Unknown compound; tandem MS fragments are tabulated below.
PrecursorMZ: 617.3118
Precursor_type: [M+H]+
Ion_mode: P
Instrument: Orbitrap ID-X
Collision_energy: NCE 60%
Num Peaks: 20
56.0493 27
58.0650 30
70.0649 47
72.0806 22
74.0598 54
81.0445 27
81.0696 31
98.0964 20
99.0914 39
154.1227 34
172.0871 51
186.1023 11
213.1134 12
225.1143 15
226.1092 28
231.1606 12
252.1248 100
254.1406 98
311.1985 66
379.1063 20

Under [M+H]+, neutral M equals 617.3118 - 1.0073 = 616.3045 Da.
Formula: C33H41ClN8O2, +0.7 ppm, RDBE 17 (one of 253 candidates at 5 ppm).
Product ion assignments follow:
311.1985 C17H23N6+, loss of C16H19ClN2O2
254.1406 C14H16N5+, loss of C19H26ClN3O2
252.1248 C14H14N5+, loss of C19H28ClN3O2
172.0871 C10H10N3+, loss of C23H32ClN5O2
74.0598 C3H8NO+, loss of C30H34ClN7O
Annotated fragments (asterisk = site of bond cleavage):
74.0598 *NC(=O)CC
Result: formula C33H41ClN8O2, SMILES CCC(=O)NC1CCC(N2C(=O)N(c3ccccc3Cl)Cc3cnc(Nc4ccc(N5CCN(C)CC5)c(C)c4)nc32)CC1
Which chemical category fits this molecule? Piperazines
